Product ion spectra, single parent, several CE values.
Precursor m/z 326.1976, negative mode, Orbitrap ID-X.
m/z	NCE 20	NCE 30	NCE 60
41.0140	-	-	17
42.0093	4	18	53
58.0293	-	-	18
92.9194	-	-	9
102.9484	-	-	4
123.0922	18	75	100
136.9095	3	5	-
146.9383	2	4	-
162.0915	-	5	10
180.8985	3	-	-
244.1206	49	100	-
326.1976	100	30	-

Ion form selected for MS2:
[M-H]-
Identify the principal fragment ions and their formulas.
244.1206 C12H14N5O-; 58.0293 C2H4NO-
Molecular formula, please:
C18H25N5O
Inferred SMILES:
O=C(CCCc1ccccc1)NCc1nnnn1C1CCCCC1
